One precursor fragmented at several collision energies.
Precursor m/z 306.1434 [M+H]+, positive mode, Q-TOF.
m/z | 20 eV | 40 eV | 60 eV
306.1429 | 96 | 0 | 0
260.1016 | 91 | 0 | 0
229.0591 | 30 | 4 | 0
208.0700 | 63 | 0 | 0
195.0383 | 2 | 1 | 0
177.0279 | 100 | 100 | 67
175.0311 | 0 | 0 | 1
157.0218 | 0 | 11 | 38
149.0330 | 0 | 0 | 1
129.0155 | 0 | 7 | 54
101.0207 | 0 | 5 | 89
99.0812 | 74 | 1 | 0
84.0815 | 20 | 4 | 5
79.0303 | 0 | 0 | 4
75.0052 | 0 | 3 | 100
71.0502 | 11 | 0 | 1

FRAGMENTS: 260.1016 C11H13F3N3O+; 229.0591 C10H8F3N2O+; 208.0700 C7H9F3N3O+; 177.0279 C6H4F3N2O+; 99.0812 C6H11O+; 84.0815 C5H10N+; 71.0502 C4H7O+
FORMULA: C13H18F3N3O2
SMILES: CCOC1CC(N(C)C(=O)c2[nH]nc(C(F)(F)F)c2C)C1
